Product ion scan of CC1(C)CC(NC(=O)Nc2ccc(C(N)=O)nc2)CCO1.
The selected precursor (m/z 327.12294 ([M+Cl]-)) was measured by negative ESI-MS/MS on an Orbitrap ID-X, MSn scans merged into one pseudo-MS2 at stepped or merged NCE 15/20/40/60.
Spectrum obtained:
+++ above 30% of base peak	136.05152 [C6H6N3O-],291.14594 [C14H19N4O3-]
++ 5-30%	93.04580 [C5H5N2-],327.12230,41.99836 [CNO-]
+ below 5%	66.03484 [C4H4N-]
